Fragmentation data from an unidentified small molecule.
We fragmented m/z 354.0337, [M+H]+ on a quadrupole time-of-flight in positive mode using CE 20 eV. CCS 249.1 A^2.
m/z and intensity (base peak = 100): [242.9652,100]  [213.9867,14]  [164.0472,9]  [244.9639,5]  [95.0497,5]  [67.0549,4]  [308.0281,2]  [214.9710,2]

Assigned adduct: [M+H]+. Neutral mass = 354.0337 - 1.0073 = 353.0264 Da.
Allowing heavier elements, C15H16BrNO4 fits at +0.4 ppm (RDBE 8).
Assigned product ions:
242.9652 C9H8BrO3+, loss of C6H9NO
213.9867 C8H9BrNO+, loss of C7H8O3
95.0497 C6H7O+, loss of C9H10BrNO3
67.0549 C5H7+, loss of C10H10BrNO4
Conclusion: 2-(3-bromo-4-methoxyphenyl)-2-[(cyclopent-3-en-1-yl)formamido]acetic acid, C15H16BrNO4, N(C(=O)C1CC=CC1)C(C(=O)O)c1ccc(OC)c(Br)c1.
